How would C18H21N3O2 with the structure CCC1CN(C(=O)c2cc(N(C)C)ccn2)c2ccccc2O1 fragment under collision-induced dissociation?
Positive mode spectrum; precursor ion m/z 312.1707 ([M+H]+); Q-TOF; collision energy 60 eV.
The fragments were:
  77.0395: 48 = C6H5+
  78.0347: 49 = C5H4N+
  79.0424: 380 = C5H5N+
  80.0379: 74
  81.0580: 152 = C5H7N+
  92.0501: 137 = C6H6N+
  93.0581: 211 = C6H7N+
  94.0660: 289 = C6H8N+
  95.0616: 187
  104.0501: 69 = C7H6N+
  105.0456: 164 = C6H5N2+
  106.0532: 748 = C6H6N2+
  119.0607: 67 = C7H7N2+
  121.0768: 1000 = C7H9N2+
